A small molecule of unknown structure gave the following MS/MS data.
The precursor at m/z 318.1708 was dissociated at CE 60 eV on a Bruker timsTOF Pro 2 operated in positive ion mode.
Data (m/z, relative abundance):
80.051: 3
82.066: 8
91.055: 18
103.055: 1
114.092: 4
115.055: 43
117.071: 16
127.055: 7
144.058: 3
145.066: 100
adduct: [M+H]+
formula: C18H23NO4
smiles: c1ccc2c(CC(=O)N3CC(OC)CC3COC)c(C)oc2c1
